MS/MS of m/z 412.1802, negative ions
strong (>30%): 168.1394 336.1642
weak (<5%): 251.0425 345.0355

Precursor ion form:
[M+HCOO]-
What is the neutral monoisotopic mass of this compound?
367.1817
Formulas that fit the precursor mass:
C19H29NO4S (+0.7 ppm), C16H28ClF2N3O2 (-4.9 ppm), C12H21F4N9 (-9.8 ppm); 48 CHNOPSFCl formulas within 10 ppm
Elemental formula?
C19H29NO4S
Suggested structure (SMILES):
CC(CC(=O)NCc1ccc(S(=O)(=O)CCO)cc1)C1CCCCC1
Instrument:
Bruker timsTOF Pro 2
Collision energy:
40 eV
CCS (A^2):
196.1
